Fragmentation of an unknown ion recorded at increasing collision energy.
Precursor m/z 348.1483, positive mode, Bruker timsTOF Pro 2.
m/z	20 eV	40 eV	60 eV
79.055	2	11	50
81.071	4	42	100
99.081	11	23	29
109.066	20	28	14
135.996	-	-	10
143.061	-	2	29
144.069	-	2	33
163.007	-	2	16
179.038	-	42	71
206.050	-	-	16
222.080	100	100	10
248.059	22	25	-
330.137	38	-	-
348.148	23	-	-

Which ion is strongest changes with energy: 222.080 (C11H13ClN3+) at the low end, 81.071 (C6H9+) at the high end.
{"adduct": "[M+H]+", "fragments": "330.137 C18H21ClN3O+; 248.059 C12H11ClN3O+; 222.080 C11H13ClN3+; 206.050 C10H9ClN3+; 179.038 C9H8ClN2+; 163.007 C8H4ClN2+; 143.061 C9H7N2+; 135.996 C7H3ClN+", "formula": "C18H22ClN3O2", "smiles": "N#Cc1ccc(N2CCN(C(=O)C3(O)CCCCC3)CC2)c(Cl)c1"}
